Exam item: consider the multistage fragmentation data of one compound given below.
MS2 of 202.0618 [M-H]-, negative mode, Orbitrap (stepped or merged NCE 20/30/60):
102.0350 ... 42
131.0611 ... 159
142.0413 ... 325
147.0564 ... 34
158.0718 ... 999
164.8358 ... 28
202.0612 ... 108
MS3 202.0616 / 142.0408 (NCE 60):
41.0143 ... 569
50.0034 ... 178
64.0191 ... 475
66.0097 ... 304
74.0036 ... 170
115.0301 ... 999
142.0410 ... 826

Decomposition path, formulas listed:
C10H8N3O2-, minus C2H4O2 gives C8H4N3-
{"formula": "C10H9N3O2", "smiles": "O=C(O)CNc1ncnc2ccccc12"}
